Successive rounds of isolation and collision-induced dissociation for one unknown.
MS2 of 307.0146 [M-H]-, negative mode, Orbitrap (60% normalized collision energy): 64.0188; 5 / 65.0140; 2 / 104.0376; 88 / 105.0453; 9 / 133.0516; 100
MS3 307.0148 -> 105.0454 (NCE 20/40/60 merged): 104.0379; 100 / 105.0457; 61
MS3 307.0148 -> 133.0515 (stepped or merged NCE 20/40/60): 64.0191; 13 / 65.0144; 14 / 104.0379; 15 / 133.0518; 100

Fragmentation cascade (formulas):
C13H9Cl2N4O- -(C7H4Cl2O)-> C6H5N4-
- Suggest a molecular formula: C13H10Cl2N4O
- In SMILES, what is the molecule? Oc1c(Cl)cc(Cl)cc1CNc1ccc2n[nH]nc2c1
